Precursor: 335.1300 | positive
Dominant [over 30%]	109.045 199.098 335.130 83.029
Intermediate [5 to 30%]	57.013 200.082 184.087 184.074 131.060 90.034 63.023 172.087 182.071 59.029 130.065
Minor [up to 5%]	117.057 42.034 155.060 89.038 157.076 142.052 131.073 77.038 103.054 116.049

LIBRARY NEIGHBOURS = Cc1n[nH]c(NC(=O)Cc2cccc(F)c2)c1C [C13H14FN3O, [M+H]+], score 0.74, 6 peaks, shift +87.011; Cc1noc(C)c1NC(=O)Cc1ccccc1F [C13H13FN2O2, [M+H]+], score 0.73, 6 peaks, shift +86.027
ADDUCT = [M+H]+
NEUTRAL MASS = 334.1230
CANDIDATE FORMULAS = C19H15FN4O (-0.8 ppm), C8H20F2N6O4S (-2.3 ppm), C14H15F5N4 (+3.1 ppm); 35 CHNOPSFCl formulas within 5 ppm
FORMULA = C19H15FN4O
SMILES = Cn1nccc1-c1cccc(-c2noc(Cc3ccccc3F)n2)c1
NAME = 5-[(2-FLUOROPHENYL)METHYL]-3-[3-(1-METHYL-1H-PYRAZOL-5-YL)PHENYL]-1,2,4-OXADIAZOLE
INSTRUMENT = Orbitrap ID-X, MSn scans merged into one pseudo-MS2
COLLISION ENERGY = NCE 20/40/45/60 merged
